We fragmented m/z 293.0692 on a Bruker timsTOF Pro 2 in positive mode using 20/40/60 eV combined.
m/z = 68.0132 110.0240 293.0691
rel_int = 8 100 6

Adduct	[M+H]+
Formula	C14H13ClN2O3
Precursor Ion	C14H14ClN2O3+
Smiles	Cc1ocnc1C(=O)N1CC(C)Oc2c(Cl)cccc21
